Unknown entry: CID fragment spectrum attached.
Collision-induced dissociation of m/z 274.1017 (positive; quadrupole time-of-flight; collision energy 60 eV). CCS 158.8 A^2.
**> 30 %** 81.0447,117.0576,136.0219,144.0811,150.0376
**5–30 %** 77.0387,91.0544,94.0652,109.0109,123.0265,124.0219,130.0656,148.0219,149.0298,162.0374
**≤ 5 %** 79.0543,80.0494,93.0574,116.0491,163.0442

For [M+H]+ the neutral molecule weighs 274.1017 - 1.0073 = 273.0944.
Accurate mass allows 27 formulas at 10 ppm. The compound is C14H15N3OS (+3.1 ppm, 9 rings plus double bonds).
Fragment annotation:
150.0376 C8H8NS+, loss of C6H8N2O
149.0298 C8H7NS+, loss of C6H9N2O
148.0219 C8H6NS+, loss of C6H10N2O
144.0811 C10H10N+, loss of C4H6N2OS
136.0219 C7H6NS+, loss of C7H10N2O
130.0656 C9H8N+, loss of C5H8N2OS
117.0576 C8H7N+, loss of C6H9N2OS
109.0109 C6H5S+, loss of C8H11N3O
81.0447 C4H5N2+, loss of C10H11NOS
Annotation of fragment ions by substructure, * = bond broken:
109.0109 *Sc1ccccc1*
81.0447 *Cn1cccn1
Solution: 2-(1H-pyrazol-1-yl)-1-(2,3,4,5-tetrahydro-1,5-benzothiazepin-5-yl)ethan-1-one (C14H15N3OS), SMILES O=C(Cn1cccn1)N1CCCSc2ccccc21.
